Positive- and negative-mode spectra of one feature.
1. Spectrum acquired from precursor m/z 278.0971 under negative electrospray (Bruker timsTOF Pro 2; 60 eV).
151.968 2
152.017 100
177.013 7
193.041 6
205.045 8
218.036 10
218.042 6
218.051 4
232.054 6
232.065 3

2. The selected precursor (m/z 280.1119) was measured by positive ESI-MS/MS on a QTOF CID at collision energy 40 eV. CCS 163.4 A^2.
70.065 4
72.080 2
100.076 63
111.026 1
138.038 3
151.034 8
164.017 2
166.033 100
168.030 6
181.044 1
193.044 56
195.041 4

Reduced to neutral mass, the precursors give 279.1044 from 278.0971 as [M-H]-; 279.1046 from 280.1119 as [M+H]+.
- What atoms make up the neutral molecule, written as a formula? C13H17N3O2S
- Major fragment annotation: from the [M+H]+ precursor, 193.044 C9H9N2OS+; 151.034 C7H7N2S+; 100.076 C5H10NO+; 70.065 C4H8N+
- What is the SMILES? Cc1sc2nc(CN3CCOCC3)[nH]c(=O)c2c1C
